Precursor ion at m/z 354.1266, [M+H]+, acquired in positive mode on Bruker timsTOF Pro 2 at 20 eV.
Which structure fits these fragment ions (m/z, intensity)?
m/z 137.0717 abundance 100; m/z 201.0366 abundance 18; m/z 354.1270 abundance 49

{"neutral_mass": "353.1187", "precursor_ion": "C16H18F2N3O4+", "fragments": "201.0366 C9H7F2O3+", "formula": "C16H17F2N3O4", "rdbe": "9", "groups": "amide, methoxy, benzene ring, pyrazole", "smiles": "COc1ccc(C(=O)NCc2cc3n(n2)CCCO3)cc1OC(F)F"}
